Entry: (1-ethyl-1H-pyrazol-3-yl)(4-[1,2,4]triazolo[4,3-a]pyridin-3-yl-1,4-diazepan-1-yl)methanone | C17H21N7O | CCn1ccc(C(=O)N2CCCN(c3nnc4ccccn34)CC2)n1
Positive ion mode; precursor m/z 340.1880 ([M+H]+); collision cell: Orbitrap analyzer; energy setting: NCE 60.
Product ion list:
below 5%: 93.0443 [C5H5N2+]	147.0661 [C7H7N4+]
5-30%: 141.0654
above 30% of base peak: 95.0235 [C4H3N2O+]	123.0548 [C6H7N2O+]
